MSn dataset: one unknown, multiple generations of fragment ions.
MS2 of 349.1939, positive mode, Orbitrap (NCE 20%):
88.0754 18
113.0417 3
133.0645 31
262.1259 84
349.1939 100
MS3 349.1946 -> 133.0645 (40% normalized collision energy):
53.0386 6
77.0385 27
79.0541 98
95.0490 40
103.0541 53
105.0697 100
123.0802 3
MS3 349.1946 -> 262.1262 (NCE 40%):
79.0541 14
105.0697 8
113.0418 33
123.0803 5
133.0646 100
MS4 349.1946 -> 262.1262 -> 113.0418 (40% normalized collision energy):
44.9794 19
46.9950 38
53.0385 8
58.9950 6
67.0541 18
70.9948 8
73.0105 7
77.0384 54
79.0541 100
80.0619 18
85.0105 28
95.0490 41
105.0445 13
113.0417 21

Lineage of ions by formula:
C19H29N2O2S+ -(C10H20N2OS)-> C9H9O+
C19H29N2O2S+ -(C4H9NO)-> C15H20NOS+ -(C9H11NO)-> C6H9S+
Question: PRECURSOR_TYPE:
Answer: [M+H]+
Question: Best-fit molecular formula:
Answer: C19H28N2O2S
Question: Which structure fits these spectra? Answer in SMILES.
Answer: Cc1ccc(C)c(C(=O)NCC2(N3CCOCC3)CCSCC2)c1
